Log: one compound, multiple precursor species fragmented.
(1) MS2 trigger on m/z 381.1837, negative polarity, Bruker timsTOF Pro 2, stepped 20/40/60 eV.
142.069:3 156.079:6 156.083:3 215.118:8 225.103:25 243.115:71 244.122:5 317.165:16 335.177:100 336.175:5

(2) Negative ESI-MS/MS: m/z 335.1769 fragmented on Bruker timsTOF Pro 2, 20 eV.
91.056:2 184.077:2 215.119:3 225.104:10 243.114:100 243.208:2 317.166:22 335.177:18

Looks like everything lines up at 336.1855 from 381.1837 as [M+HCOO]-; 336.1842 from 335.1769 as [M-H]- neutral.
formula	C21H24N2O2
fragments	from the [M+HCOO]- precursor, 335.177 C21H23N2O2-; 317.165 C21H21N2O-; 243.115 C14H15N2O2-; 225.103 C14H13N2O-; 215.118 C13H15N2O-
smiles	O=C(CCCc1c[nH]c2ccccc12)NCC(O)Cc1ccccc1
name	N-(2-hydroxy-3-phenylpropyl)-4-(1H-indol-3-yl)butanamide
